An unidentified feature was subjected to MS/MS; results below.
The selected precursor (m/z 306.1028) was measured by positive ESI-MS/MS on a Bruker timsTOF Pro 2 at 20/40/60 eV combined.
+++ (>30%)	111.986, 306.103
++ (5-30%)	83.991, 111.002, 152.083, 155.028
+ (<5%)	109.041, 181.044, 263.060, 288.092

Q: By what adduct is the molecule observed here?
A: [M+H]+
Q: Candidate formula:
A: C13H15N5O2S
Q: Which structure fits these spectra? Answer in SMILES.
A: C1CN(C(=O)c2cscn2)CCN1c1nccc(OC)n1
